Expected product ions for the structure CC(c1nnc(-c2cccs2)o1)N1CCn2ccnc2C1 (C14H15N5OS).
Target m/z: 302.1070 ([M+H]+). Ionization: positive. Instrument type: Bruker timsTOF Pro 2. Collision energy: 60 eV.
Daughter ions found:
80.050/0.06(C5H6N+) 81.046/0.10(C4H5N2+) 82.066/0.03(C5H8N+) 95.061/0.13(C5H7N2+) 106.053/0.05(C6H6N2+) 107.061/1.00(C6H7N2+) 109.077/0.08(C6H9N2+) 110.991/0.09 121.077/0.03(C7H9N2+) 122.072/0.04(C6H8N3+) 135.079/0.04 150.103/0.23(C8H12N3+)
